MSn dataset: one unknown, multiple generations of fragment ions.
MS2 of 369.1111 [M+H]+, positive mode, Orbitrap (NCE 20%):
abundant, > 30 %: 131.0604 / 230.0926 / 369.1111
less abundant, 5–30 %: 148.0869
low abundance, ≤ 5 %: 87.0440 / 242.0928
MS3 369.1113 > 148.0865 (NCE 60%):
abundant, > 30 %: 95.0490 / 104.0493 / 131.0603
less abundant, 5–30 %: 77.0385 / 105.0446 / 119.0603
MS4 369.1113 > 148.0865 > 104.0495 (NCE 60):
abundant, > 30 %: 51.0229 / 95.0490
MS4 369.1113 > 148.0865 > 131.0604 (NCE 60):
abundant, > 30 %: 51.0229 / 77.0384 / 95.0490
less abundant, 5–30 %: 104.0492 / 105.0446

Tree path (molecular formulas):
C19H18ClN4O2+ -(C11H8ClNO2)-> C8H10N3+ -(CH4N2)-> C7H6N+
C19H18ClN4O2+ -(C11H8ClNO2)-> C8H10N3+ -(H3N)-> C8H7N2+
Q: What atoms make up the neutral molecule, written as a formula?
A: C19H17ClN4O2
Q: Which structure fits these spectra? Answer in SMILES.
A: c1(Cl)ccc(N2CC(C(=O)NCc3nc4ccccc4[nH]3)CC2=O)cc1
